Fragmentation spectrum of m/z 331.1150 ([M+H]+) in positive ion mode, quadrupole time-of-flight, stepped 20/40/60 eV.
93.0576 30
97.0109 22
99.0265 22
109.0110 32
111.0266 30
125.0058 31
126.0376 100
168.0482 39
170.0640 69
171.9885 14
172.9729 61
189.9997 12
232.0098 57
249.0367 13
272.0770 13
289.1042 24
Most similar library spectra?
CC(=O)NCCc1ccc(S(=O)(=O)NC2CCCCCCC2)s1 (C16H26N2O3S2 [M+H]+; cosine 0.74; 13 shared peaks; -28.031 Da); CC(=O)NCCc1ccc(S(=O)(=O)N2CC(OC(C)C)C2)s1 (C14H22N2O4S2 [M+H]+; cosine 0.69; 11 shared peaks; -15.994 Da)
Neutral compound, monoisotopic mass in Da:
330.1072
Empirical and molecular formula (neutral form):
C14H22N2O3S2
Major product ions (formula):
232.0098 C8H10NO3S2+, 172.9729 C6H5O2S2+, 170.0640 C8H12NOS+, 168.0482 C8H10NOS+, 126.0376 C6H8NS+
Can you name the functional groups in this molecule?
amide; sulfonamide; thiophene
Inferred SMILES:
CC(=O)NCCc1ccc(S(=O)(=O)NCC2CCCC2)s1
